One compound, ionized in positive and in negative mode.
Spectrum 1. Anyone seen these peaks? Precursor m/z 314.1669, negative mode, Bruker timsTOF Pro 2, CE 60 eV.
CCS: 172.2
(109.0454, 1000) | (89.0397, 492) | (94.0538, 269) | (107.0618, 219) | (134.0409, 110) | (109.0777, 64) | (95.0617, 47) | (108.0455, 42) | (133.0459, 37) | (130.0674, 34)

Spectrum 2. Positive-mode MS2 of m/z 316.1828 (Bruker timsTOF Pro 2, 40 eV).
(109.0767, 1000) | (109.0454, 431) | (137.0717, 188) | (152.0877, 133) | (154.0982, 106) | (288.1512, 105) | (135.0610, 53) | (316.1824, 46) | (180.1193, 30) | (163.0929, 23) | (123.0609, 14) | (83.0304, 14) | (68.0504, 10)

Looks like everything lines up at 315.1742 from 314.1669 as [M-H]-, 315.1755 from 316.1828 as [M+H]+ neutral.
Deduce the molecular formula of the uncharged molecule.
C18H22FN3O
Top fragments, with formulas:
from the [M+H]+ precursor, 288.1512 C16H19FN3O+, 154.0982 C7H12N3O+, 152.0877 C9H11FN+, 137.0717 C7H9N2O+, 109.0454 C7H6F+
Which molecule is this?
2-(3,5-dimethyl-1H-pyrazol-4-yl)-N-{1-[(3-fluorophenyl)methyl]cyclobutyl}acetamide
Which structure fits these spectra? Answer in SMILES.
Cc1n[nH]c(C)c1CC(=O)NC1(Cc2cccc(F)c2)CCC1
